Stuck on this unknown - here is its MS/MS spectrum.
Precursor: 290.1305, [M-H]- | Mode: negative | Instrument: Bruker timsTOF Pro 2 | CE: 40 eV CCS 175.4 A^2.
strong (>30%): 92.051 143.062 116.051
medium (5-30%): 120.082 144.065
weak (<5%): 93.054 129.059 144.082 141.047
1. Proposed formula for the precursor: C18H16N3O-
2. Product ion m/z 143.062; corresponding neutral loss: C9H9NO
3. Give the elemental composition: C18H17N3O
4. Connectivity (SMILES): c1ccc(CC)c(NC(=O)c2cnn(-c3ccccc3)c2)c1
